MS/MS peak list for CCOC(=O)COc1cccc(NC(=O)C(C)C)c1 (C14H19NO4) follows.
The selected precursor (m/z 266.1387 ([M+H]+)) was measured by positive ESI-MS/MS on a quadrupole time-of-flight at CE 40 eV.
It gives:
m/z 77.0387|7(C6H5+)  78.0338|2(C5H4N+)  92.0498|34(C6H6N+)  94.0654|24(C6H8N+)  104.0498|25(C7H6N+)  122.0605|100(C7H8NO+)  132.0450|3(C8H6NO+)  150.0556|2(C8H8NO2+).
CCS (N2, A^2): 161.8
